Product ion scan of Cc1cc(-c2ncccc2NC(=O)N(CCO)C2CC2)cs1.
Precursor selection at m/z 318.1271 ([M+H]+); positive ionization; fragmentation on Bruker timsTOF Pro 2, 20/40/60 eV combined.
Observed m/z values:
**above 30% of base peak** 217.044 [C11H9N2OS+]
**5-30%** 191.065 [C10H11N2S+] / 199.034 [C11H7N2S+] / 318.128 [C16H20N3O2S+]
**below 5%** 102.092 [C5H12NO+] / 155.061 / 156.069 / 172.023 [C10H6NS+] / 173.029 [C10H7NS+] / 174.030 / 184.064 [C11H8N2O+] / 198.025 [C11H6N2S+] / 202.021 [C10H6N2OS+]
CCS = 174.0
